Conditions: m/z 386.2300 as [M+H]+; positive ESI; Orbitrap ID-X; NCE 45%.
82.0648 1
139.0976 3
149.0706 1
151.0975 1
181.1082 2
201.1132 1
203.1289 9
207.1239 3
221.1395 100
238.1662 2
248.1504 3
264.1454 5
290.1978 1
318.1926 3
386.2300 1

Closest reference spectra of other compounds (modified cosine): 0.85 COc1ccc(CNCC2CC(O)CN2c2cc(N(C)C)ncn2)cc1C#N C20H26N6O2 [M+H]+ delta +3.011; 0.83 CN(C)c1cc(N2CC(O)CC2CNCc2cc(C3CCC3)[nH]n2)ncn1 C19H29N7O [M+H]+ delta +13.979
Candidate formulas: C19H27N7O2 (+0.3 ppm), C19H35N3OS2 (+1.5 ppm), C18H31N3O6 (+3.7 ppm); 22 CHNOPSFCl formulas within 5 ppm
Formula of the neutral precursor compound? C19H27N7O2
Identify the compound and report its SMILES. CN(C)c1cc(N2CC(O)CC2CNC(=O)C2CC(n3ccnc3)C2)ncn1
